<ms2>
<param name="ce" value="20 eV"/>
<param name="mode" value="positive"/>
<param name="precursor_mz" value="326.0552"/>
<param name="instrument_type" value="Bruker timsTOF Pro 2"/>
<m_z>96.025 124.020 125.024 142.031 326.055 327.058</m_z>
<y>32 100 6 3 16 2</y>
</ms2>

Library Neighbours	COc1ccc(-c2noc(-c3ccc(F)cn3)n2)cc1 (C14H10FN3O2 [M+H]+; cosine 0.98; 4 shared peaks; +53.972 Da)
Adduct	[M+H]+
Candidate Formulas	C9H13FN3O7P (+1.3 ppm), C14H7F4N3O2 (+1.5 ppm), C12H7N9OS (-4.6 ppm), C9H18Cl2FNO6 (-4.9 ppm), C10H14F2N3O3PS (+5.4 ppm); 86 CHNOPSFCl formulas within 10 ppm
Formula	C14H7F4N3O2
Smiles	Fc1ccc(-c2nc(-c3cc(OC(F)F)ccc3F)no2)nc1
